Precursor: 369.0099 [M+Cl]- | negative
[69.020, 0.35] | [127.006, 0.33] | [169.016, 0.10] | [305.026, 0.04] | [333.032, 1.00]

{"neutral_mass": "334.0404", "formula": "C13H11ClN6OS", "fragments": "333.032 C13H10ClN6OS-", "groups": "amide; pyridine; thiophene; aryl chloride", "smiles": "O=C(CC(c1ccsc1)n1cnnn1)Nc1ccc(Cl)cn1", "instrument": "Orbitrap ID-X", "collision_energy": "NCE 15"}
